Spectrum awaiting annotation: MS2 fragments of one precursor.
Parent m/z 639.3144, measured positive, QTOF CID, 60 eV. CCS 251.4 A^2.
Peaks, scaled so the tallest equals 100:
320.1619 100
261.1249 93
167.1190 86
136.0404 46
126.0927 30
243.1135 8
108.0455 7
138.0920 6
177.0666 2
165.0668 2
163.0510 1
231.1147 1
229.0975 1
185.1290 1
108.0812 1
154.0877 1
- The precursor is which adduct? [2M+H]+
- Predicted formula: C16H21N3O4
- Putative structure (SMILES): CNC(=O)C12CCOCC1CN(C(=O)c1cc(C)nc(O)c1)C2
